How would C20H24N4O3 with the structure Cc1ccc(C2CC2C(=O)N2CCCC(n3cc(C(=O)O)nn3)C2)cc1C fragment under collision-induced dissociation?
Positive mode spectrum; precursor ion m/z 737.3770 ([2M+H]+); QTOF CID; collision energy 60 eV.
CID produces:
84.0814 : 757 "C5H10N+"; 119.0828 : 80; 122.0962 : 83 "C8H12N+"; 123.0928 : 132; 125.1087 : 26; 145.1018 : 208 "C11H13+"; 151.0877 : 71; 155.0869 : 26 "C12H11+"; 158.0728 : 375; 173.0962 : 999 "C12H13O+"; 174.0947 : 113 "C11H12NO+"
CCS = 271.7
